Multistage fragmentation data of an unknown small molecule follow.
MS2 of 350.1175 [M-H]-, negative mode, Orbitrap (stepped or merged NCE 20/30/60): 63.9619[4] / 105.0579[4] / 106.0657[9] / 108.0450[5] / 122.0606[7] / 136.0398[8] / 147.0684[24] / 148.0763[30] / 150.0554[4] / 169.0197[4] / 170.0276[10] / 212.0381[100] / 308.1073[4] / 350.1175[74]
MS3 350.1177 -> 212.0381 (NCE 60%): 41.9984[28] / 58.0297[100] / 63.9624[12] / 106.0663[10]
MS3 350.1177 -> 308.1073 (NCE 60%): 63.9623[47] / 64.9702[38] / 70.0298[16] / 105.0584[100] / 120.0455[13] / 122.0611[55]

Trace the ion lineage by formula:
C16H20N3O4S- -(C7H10N2O)-> C9H10NO3S-
C16H20N3O4S- -(C2H2O)-> C14H18N3O3S-
FORMULA: C16H21N3O4S
SMILES: CC(=O)Nc1cc(S(=O)(=O)N2CCN(C3CC3)C(=O)C2)ccc1C
